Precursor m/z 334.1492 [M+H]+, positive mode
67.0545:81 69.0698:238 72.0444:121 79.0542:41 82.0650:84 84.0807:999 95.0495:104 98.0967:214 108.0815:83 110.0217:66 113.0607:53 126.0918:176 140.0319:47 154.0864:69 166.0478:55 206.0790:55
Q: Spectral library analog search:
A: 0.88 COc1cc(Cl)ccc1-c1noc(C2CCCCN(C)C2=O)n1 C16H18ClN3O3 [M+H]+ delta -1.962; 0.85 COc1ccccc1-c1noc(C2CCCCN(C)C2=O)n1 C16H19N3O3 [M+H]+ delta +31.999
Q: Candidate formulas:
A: C13H18F3N5O2 (+2.0 ppm), C11H23N7OS2 (+4.1 ppm), C11H24FNO9 (-4.8 ppm), C9H25FN5O3PS (+5.8 ppm), C8H16F5N9 (-8.9 ppm); 46 CHNOPSFCl formulas within 10 ppm
Q: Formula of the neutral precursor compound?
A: C13H18F3N5O2
Q: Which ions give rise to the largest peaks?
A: 126.0918 C7H12NO+, 98.0967 C6H12N+, 95.0495 C6H7O+, 84.0807 C5H10N+, 82.0650 C5H8N+, 72.0444 C3H6NO+, 69.0698 C5H9+, 67.0545 C5H7+
Q: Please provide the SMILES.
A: CN1CCCCC(C(=O)NCC(n2cncn2)C(F)(F)F)C1=O
Q: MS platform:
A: Bruker timsTOF Pro 2
Q: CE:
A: 60 eV
Q: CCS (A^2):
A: 168.8
